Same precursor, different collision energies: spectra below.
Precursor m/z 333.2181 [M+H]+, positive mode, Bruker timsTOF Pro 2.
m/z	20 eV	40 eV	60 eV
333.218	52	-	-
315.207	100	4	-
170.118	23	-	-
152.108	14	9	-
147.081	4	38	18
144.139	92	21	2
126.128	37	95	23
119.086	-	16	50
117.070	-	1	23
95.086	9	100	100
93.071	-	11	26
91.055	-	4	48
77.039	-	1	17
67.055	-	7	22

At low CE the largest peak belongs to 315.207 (C19H27N2O2+); by high CE, 95.086 (C7H11+) is largest.
Formula: C19H28N2O3
Smiles: Cc1cccc2c1OCC(NC(=O)N(C)CC1CCCCC1O)C2
Name: 3-[(2-hydroxycyclohexyl)methyl]-3-methyl-1-(8-methyl-3,4-dihydro-2H-1-benzopyran-3-yl)urea
